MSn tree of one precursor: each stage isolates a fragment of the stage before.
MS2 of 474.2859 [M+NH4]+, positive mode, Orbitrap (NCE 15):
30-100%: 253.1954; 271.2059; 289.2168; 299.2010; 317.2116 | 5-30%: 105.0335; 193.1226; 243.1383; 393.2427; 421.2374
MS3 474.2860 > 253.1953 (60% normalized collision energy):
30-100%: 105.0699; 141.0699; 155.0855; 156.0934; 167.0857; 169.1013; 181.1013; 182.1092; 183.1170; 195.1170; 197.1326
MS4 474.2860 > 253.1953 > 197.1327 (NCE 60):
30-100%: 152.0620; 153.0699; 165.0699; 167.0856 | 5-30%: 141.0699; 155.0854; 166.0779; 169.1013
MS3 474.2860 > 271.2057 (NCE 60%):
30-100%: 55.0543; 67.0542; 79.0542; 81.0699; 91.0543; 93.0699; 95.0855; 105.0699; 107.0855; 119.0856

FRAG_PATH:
C27H40NO6+ -(C8H15NO6)-> C19H25+ -(C4H8)-> C15H17+
C27H40NO6+ -(C8H13NO5)-> C19H27O+
FORMULA: C27H36O6
CLASS: Prenol lipids / Diterpenoids
NP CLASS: Terpenoids; Diterpenoids; Labdane diterpenoids
SMILES: C=C1C(O)C(OC(=O)c2ccccc2)C2C(C)(C(=O)O)CCCC2(C)C1CCC(C)=CCO
